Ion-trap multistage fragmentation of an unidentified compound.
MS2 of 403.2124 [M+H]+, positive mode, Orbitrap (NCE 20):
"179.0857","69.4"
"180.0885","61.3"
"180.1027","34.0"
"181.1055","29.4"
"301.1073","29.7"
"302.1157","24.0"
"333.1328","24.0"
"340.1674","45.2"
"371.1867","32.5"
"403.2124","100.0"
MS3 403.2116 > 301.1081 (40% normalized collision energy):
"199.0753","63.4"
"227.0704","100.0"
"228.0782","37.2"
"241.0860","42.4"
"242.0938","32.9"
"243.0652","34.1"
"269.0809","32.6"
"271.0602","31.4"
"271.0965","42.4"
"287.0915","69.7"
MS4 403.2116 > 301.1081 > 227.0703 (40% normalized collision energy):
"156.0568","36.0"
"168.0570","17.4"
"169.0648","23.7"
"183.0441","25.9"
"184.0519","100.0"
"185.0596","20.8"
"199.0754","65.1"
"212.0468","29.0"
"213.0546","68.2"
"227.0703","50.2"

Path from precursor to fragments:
C23H31O6+ -(C6H14O)-> C17H17O5+
formula	C23H30O6
np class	Shikimates and Phenylpropanoids > Lignans > Dibenzocyclooctadienes lignans
smiles	COc1cc2c(c(O)c1OC)-c1c(cc(OC)c(OC)c1OC)CC(C)C(C)C2
name	Schisanhenol
